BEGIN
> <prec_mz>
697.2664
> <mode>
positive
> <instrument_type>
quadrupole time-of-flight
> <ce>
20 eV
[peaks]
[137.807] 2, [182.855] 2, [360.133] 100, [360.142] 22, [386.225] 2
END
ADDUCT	[2M+Na]+
FORMULA	C17H18F3N3O
